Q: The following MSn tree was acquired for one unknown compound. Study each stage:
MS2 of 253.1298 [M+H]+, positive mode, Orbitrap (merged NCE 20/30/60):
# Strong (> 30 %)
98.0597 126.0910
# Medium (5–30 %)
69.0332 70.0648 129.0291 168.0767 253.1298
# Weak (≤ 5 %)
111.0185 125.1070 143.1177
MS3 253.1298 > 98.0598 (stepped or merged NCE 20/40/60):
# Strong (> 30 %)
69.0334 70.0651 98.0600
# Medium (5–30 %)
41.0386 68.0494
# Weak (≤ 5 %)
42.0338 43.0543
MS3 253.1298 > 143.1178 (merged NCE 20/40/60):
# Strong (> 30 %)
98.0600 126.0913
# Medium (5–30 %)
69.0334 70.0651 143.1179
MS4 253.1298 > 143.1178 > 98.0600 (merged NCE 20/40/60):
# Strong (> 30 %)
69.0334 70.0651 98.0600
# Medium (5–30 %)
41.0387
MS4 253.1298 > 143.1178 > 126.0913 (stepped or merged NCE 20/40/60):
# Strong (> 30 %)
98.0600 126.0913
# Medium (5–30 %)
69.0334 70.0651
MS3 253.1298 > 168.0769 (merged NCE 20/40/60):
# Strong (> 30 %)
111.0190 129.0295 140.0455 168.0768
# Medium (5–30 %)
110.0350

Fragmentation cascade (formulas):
C11H17N4O3+ -(C6H9N3O2)-> C5H8NO+
C11H17N4O3+ -(C4H2N2O2)-> C7H15N2O+ -(C2H7N)-> C5H8NO+
C11H17N4O3+ -(C4H2N2O2)-> C7H15N2O+ -(H3N)-> C7H12NO+
C11H17N4O3+ -(C4H7NO)-> C7H10N3O2+
FORMULA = C11H16N4O3
SMILES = O=C1CC(C(=O)NCCCN2CCCC2=O)=NN1
